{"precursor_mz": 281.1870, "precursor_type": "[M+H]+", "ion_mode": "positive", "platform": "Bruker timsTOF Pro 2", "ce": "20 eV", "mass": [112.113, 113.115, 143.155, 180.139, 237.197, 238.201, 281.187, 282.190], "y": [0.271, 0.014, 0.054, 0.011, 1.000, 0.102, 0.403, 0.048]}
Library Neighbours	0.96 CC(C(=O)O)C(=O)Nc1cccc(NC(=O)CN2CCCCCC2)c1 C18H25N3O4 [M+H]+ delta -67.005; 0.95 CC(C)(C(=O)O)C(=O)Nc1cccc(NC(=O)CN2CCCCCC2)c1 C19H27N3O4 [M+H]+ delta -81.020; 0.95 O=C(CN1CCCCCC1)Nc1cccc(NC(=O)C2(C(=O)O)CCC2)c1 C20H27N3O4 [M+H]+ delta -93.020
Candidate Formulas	C12H25FN2O4 (-0.4 ppm), C15H24N2O3 (+3.7 ppm), C12H28N2O3S (-8.4 ppm), C10H22F2N6O (-9.3 ppm), C15H27ClF2 (+10.0 ppm); 14 CHNOPSFCl formulas within 10 ppm
Formula	C15H24N2O3
Smiles	CCN1CCCC1CN(C)C(=O)C1(C(=O)O)CC=CC1
Name	1-{[(1-ethylpyrrolidin-2-yl)methyl](methyl)carbamoyl}cyclopent-3-ene-1-carboxylic acid
